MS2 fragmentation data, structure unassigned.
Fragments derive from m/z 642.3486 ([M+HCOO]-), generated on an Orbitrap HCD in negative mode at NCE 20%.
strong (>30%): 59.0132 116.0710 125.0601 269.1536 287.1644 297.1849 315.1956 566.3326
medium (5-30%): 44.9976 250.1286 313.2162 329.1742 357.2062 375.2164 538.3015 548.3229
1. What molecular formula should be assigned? C31H51NO10
2. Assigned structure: OCC1C=C(C)C=CC(=O)C(C)CC(CC=O)C(OC2OC(C)C(O)C(N(C)C)C2O)C(C)C(O)CC(=O)OC1CC
3. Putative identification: Mycaminosyltylonolide
